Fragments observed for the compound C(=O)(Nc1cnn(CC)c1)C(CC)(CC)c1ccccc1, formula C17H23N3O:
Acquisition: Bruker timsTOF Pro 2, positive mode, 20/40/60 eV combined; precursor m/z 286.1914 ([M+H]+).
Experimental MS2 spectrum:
+++ [>30%]: 91.055,105.070,286.192 [C17H24N3O+]
++ [5-30%]: 77.038 [C6H5+],103.055,242.129 [C14H16N3O+]
+ [<5%]: 79.054 [C6H7+],110.072 [C5H8N3+],147.117 [C11H15+],214.134 [C13H16N3+]
